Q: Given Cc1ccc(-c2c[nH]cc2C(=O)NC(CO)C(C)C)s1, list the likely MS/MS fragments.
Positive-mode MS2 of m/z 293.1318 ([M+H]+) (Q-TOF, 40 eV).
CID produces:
strong (>30%): 190.0320
medium (5-30%): 162.0379 157.0528 118.0675
weak (<5%): 189.0489 165.0622 163.0242 161.0306 135.0278 118.0720 118.0635 103.0539
